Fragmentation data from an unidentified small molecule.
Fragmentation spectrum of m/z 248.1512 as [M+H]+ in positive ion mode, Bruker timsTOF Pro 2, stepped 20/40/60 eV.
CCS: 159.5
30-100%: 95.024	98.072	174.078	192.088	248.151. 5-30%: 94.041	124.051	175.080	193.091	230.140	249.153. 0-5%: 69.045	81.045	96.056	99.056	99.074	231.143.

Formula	C12H17N5O
Smiles	CCC(C)n1nc(NC(=O)c2cn[nH]c2)cc1C
